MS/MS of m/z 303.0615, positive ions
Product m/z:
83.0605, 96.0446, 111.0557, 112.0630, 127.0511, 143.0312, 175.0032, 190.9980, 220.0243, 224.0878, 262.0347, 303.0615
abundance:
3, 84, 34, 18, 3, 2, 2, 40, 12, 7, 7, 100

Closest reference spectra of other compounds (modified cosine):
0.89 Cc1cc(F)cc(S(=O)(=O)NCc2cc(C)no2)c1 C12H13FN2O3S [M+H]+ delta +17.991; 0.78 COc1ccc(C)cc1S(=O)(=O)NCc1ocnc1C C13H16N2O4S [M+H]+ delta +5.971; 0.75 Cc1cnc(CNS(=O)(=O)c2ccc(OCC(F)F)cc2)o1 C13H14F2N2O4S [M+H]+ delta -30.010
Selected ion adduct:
[M+H]+
Formula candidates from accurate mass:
C12H12F2N2O3S (+1.8 ppm), C11H17ClF2O3S (-4.2 ppm), C9H10F4N2O5 (+5.4 ppm), C15H11FN2O2S (+5.6 ppm); 65 CHNOPSFCl formulas within 10 ppm
Predicted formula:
C12H12F2N2O3S
Product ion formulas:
190.9980 C7H5F2O2S+; 111.0557 C5H7N2O+; 96.0446 C5H6NO+
Substructures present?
sulfonamide; benzene ring; aryl fluoride
Structure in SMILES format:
Cc1cc(CNS(=O)(=O)c2cc(F)c(C)cc2F)on1
Instrument:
Bruker timsTOF Pro 2
Which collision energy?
20 eV
Collision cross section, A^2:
166.9
